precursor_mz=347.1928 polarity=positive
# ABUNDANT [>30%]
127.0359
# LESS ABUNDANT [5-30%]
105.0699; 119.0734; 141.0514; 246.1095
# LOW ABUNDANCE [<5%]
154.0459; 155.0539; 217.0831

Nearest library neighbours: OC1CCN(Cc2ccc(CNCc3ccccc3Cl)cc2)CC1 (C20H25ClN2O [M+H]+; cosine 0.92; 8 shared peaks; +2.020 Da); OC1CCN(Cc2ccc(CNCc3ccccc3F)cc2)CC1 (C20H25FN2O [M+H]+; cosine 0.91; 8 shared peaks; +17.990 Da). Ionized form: [M+H]+. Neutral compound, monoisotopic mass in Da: 346.1857. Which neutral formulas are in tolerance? C20H24F2N2O (-0.4 ppm), C16H31N2O2PS (+3.3 ppm), C18H26N4OS (+8.1 ppm); 39 CHNOPSFCl formulas within 10 ppm. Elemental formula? C20H24F2N2O. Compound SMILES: OC1CCN(Cc2ccc(CNCc3ccc(F)cc3F)cc2)CC1. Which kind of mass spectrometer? Bruker timsTOF Pro 2. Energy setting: 40 eV. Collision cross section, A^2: 177.3.
